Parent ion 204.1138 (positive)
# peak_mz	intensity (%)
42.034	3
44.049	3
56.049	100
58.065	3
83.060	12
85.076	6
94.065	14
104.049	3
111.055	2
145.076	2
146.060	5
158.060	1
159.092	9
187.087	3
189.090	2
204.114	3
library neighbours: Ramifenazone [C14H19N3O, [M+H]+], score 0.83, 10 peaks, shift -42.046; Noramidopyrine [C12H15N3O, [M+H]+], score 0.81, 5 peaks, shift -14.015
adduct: [M+H]+
candidate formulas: C8H14FN3O2 (-2.4 ppm), C11H13N3O (+3.3 ppm), C9H18NO2P (-4.9 ppm)
formula: C11H13N3O
precursor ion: C11H14N3O+
fragments: 159.092 C10H11N2+, 85.076 C4H9N2+, 83.060 C4H7N2+
smiles: Cc1c(N)c(=O)n(-c2ccccc2)n1C
name: 4-Aminoantipyrine
instrument: Orbitrap ID-X
collision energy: 30% (normalized)
